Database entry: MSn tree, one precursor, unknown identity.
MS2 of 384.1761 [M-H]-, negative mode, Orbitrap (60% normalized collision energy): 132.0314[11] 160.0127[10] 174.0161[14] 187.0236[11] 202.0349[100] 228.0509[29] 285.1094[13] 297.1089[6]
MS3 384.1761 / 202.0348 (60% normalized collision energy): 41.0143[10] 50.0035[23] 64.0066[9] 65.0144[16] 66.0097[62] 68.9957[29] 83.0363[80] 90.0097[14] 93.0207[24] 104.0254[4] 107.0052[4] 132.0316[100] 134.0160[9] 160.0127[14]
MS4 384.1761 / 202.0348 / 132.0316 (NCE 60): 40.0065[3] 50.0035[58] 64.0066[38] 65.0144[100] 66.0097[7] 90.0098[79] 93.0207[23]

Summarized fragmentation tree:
C16H21F3N7O-, minus C10H18N2O gives C6H3F3N5-, minus CHF3 gives C5H2N5-
Empirical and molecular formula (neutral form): C16H22F3N7O. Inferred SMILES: CCCNC(=O)CN1CCC(Nc2cc(C(F)(F)F)nc3ncnn23)CC1.
